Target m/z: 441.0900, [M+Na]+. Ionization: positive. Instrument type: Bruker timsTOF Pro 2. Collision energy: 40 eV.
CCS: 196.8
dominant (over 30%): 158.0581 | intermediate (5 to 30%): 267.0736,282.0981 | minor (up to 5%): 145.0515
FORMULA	C20H19FN2O5S
FRAGMENTS	267.0736 C13H12N2NaO3+, 158.0581 C8H9NNaO+
GROUPS	amide; methoxy; aniline nitrogen; sulfonamide; benzene ring; furan; aryl fluoride
SMILES	COc1ccccc1N(CC(=O)NCc1ccco1)S(=O)(=O)c1ccc(F)cc1
